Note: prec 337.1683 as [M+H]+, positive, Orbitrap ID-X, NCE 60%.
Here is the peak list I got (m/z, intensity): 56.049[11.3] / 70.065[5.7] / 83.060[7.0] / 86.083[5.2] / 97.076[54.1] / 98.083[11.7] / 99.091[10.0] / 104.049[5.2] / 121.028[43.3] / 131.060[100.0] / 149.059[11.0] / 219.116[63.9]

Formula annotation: C16H24N4O2S
Which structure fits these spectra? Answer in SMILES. CCCCS(=O)(=O)N1CCN(Cc2nc3ccccc3[nH]2)CC1
